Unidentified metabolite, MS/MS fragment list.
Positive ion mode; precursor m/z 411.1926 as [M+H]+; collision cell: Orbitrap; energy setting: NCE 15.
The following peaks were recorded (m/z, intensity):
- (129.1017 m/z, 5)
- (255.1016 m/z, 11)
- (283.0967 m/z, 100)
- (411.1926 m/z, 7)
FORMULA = C23H26N2O5
CLASS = Phenylpropanoids and polyketides > Coumarins and derivatives > Furanocoumarins
SMILES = C1CN(C(=O)Cc2c(C)c3cc4c(C)c(C)oc4c(C)c3oc2=O)CCC1C(N)=O
